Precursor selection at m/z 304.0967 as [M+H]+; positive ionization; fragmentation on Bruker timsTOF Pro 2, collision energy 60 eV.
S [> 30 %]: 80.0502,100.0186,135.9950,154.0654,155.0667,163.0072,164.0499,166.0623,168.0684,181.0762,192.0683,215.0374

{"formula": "C14H14ClN5O", "fragments": "215.0374 C12H8ClN2+, 181.0762 C12H9N2+, 168.0684 C11H8N2+", "smiles": "COC1CN(c2cc(Cl)ccc2C#N)CC1c1c[nH]nn1"}
